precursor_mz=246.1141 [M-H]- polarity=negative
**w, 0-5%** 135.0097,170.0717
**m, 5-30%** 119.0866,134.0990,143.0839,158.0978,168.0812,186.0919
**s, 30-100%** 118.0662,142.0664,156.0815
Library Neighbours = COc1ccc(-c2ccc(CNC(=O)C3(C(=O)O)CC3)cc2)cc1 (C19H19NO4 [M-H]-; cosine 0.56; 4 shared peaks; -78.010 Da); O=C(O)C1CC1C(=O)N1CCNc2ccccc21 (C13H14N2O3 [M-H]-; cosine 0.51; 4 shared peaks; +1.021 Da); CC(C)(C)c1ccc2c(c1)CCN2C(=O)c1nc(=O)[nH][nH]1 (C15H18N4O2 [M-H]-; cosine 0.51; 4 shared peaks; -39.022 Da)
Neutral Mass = 247.1208
Candidate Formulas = C7H17N7OS (-0.6 ppm), C14H17NO3 (+2.2 ppm), C11H18FNO4 (-2.5 ppm), C9H17F4NO2 (+7.4 ppm); 9 CHNOPSFCl formulas within 10 ppm
Formula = C14H17NO3
Smiles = CC(C)c1ccc(N2CCC(C(=O)O)C2=O)cc1
Instrument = Bruker timsTOF Pro 2
Collision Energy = 60 eV
Ccs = 163.0
